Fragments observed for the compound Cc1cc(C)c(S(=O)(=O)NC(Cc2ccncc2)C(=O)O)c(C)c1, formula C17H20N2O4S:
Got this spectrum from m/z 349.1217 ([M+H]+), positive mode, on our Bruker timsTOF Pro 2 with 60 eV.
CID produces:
LOW (up to 5%): 78.034 [C5H4N+]; 79.055; 79.042 [C5H5N+]; 132.045 [C8H6NO+]; 105.068 [C8H9+]
MID (5 to 30%): 106.066 [C7H8N+]; 92.051 [C6H6N+]; 121.077 [C7H9N2+]; 117.071 [C9H9+]; 77.039 [C6H5+]; 103.055 [C8H7+]; 122.061 [C7H8NO+]; 80.050 [C5H6N+]; 115.055
HIGH (over 30%): 104.050 [C7H6N+]; 150.056 [C8H8NO2+]; 93.058 [C6H7N+]; 94.066 [C6H8N+]; 119.086 [C9H11+]; 91.055 [C7H7+]
